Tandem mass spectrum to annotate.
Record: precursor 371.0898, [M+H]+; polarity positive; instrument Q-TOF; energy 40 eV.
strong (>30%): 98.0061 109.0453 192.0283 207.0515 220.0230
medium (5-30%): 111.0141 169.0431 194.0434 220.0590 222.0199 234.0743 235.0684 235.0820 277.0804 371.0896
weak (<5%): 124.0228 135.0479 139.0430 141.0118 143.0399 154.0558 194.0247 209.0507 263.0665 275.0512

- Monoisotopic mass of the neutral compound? 370.0821
- Precursor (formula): C16H20FN2O3S2+
- Annotated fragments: 277.0804 C14H14FN2OS+; 235.0684 C12H12FN2S+; 220.0230 C11H7FNOS+; 194.0434 C10H9FNS+; 192.0283 C10H7FNS+; 169.0431 C7H9N2OS+; 109.0453 C7H6F+; 98.0061 C4H4NS+
- Give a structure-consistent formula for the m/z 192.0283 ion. C10H7FNS+
- Name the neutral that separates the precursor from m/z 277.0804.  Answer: C2H6O2S
- Are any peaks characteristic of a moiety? 109.0453 = fluorobenzyl
- From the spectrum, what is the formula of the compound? C16H19FN2O3S2
- From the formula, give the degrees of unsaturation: 8
- Anyone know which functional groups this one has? amide; benzene ring; thiazole; aryl fluoride
- Elucidated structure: CCS(=O)(=O)CC(C)NC(=O)c1cnc(Cc2ccc(F)cc2)s1
- Give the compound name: N-[1-(ethanesulfonyl)propan-2-yl]-2-[(4-fluorophenyl)methyl]-1,3-thiazole-5-carboxamide
